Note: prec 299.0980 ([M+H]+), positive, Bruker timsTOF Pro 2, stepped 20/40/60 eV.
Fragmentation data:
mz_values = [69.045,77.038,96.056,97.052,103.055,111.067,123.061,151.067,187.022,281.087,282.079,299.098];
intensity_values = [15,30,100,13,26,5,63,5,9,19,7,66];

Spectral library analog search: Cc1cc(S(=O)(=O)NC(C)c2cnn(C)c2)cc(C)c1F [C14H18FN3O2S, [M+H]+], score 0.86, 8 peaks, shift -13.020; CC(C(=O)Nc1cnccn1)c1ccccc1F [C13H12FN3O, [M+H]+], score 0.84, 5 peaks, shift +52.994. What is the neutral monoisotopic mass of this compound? 298.0900. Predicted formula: C12H15FN4O2S. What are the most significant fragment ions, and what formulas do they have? 281.087 C12H14FN4OS+; 187.022 C8H8FO2S+; 123.061 C8H8F+; 111.067 C4H7N4+; 103.055 C8H7+; 96.056 C4H6N3+; 77.038 C6H5+. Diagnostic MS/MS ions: 77.038 = phenyl. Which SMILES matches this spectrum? Cc1cc(S(=O)(=O)NCc2ncn(C)n2)cc(C)c1F.
